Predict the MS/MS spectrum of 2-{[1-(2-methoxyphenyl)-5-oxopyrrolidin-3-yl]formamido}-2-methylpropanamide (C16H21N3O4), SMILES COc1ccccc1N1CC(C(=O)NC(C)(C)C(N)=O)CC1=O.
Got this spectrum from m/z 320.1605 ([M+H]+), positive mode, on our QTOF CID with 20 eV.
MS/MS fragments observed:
320.1618	31
303.1338	288
301.1104	101
283.0981	109
275.1392	999
273.1136	34
178.0982	138
150.1016	22
141.0455	32
136.0760	499
124.0194	26
